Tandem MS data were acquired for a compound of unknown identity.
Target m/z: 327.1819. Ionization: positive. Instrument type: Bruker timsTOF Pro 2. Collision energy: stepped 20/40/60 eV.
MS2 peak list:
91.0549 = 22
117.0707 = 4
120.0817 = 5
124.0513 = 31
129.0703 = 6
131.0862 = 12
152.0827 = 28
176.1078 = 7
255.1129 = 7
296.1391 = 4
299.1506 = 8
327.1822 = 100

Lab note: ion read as [M+H]+, so M = 327.1819 - 1.0073 = 326.1746 Da.
Mass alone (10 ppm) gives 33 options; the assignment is C18H22N4O2, error +1.1 ppm, RDBE 10.
Explaining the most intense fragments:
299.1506 C16H19N4O2+, loss of ethylene (C2H4)
152.0827 C7H10N3O+, loss of C11H13NO
131.0862 C10H11+, loss of C8H12N4O2
124.0513 C5H6N3O+, loss of C13H17NO
91.0549 C7H7+, loss of C11H16N4O2; benzyl/tropylium
Fragment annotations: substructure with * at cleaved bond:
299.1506 *Oc1cc(NCC2CC(=O)N(C)C2c2ccccc2)ncn1
152.0827 *CNc1cc(OCC)ncn1
91.0549 *C(*)c1ccccc1
Final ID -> O=C1CC(CNc2cc(OCC)ncn2)C(c2ccccc2)N1C | C18H22N4O2
